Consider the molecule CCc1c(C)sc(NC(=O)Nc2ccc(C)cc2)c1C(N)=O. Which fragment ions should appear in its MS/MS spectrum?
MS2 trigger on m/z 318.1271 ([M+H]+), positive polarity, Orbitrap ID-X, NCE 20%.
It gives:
mz = 168.048,194.027,211.054,301.100
Height = 301,27,115,999
ion = C8H10NOS+,C9H8NO2S+,C9H11N2O2S+,C16H17N2O2S+
